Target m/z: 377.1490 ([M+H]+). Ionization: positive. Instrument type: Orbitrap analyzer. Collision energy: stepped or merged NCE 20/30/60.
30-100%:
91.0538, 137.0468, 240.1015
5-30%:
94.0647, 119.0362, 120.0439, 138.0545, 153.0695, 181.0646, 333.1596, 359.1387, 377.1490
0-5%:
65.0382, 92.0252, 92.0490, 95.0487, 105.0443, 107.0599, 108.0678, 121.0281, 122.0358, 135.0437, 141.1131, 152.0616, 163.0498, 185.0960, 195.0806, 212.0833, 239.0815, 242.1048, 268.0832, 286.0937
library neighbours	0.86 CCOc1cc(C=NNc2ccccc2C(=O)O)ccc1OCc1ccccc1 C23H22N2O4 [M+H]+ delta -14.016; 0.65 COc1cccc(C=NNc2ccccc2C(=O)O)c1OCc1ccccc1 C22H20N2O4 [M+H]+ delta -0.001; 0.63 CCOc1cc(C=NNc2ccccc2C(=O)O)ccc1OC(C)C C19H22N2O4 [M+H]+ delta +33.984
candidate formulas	C12H26F2N4O3S2 (+0.8 ppm), C22H20N2O4 (-1.6 ppm), C14H22ClFN6O3 (-2.3 ppm), C22H26ClFS (-2.8 ppm), C12H29N2O7PS (-4.2 ppm); 56 CHNOPSFCl formulas within 5 ppm
formula	C22H20N2O4
fragments	359.1387 C22H19N2O3+, 240.1015 C15H14NO2+, 138.0545 C7H8NO2+, 137.0468 C7H7NO2+, 120.0439 C7H6NO+, 119.0362 C7H5NO+, 94.0647 C6H8N+, 91.0538 C7H7+
neutral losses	H2O (water) to 359.1387
smiles	c1(OCc2ccccc2)ccc(C=NNc2ccccc2C(=O)O)cc1OC
